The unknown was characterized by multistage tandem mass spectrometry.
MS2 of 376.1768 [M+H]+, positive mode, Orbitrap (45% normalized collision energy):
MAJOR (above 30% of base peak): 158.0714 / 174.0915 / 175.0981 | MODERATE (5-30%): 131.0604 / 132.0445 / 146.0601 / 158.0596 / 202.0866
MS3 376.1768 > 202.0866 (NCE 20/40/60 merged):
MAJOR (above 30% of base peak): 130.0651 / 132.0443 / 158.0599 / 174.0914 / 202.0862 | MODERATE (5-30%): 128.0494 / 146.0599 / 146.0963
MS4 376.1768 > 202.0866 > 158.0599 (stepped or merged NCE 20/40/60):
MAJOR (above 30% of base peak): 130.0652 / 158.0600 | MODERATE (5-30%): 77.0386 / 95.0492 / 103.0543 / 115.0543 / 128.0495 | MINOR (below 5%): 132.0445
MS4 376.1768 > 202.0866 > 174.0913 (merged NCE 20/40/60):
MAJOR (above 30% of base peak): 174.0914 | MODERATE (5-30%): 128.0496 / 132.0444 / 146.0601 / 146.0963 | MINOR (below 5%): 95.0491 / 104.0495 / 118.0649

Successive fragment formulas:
C21H22N5O2+ -(C9H10N4)-> C12H12NO2+ -(C2H4O)-> C10H8NO+
C21H22N5O2+ -(C9H10N4)-> C12H12NO2+ -(CO)-> C11H12NO+
Elemental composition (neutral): C21H21N5O2
Q: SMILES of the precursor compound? O=C(CCC1Cc2ccccc2NC1=O)NCc1ccc(-n2ccnc2)nc1
